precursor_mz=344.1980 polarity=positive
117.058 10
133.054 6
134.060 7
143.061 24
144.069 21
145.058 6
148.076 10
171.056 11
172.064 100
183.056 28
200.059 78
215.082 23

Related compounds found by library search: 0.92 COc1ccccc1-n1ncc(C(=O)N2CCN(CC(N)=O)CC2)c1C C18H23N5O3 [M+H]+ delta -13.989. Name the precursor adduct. [M+H]+. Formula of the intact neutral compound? C19H25N3O3. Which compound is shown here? 3-methoxy-1-[1-(2-methoxyphenyl)-5-methyl-1H-pyrazole-4-carbonyl]-4-methylpiperidine. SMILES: COc1ccccc1-n1ncc(C(=O)N2CCC(C)C(OC)C2)c1C. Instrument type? Bruker timsTOF Pro 2. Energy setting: 60 eV. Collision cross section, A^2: 184.6.
